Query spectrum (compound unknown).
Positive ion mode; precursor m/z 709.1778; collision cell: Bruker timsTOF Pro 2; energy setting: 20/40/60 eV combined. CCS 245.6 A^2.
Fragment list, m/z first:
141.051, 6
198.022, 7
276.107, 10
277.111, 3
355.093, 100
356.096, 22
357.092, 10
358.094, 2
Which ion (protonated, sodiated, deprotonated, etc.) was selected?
[2M+H]+
Can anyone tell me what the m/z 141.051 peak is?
C8H7F2+
Deduce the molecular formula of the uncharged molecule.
C16H16F2N2O3S
What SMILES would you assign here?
CS(=O)(=O)Nc1cccc(C(=O)NCCc2c(F)cccc2F)c1
